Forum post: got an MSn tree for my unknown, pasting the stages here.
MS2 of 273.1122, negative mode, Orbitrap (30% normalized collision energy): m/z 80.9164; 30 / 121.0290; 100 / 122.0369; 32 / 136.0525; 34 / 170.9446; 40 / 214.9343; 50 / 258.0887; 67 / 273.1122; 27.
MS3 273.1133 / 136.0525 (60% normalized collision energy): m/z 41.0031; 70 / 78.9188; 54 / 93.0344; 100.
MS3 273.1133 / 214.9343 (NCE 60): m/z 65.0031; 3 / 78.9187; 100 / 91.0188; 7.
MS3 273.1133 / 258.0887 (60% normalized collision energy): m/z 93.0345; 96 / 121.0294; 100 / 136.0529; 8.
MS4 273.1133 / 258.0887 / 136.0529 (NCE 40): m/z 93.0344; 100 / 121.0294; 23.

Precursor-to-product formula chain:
C16H17O4-, minus C8H9O2 gives C8H8O2-
C16H17O4-, minus CH3 gives C15H14O4-, minus C7H6O2 gives C8H8O2-
In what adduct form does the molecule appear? [M-H]-. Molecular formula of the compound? C16H18O4. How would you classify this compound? Stilbenes. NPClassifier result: Shikimates and Phenylpropanoids / Stilbenoids / Monomeric stilbenes. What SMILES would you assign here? c1(OC)cc(O)cc(CCc2ccc(OC)c(O)c2)c1. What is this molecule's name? Gigantol. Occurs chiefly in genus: Dendrobium.
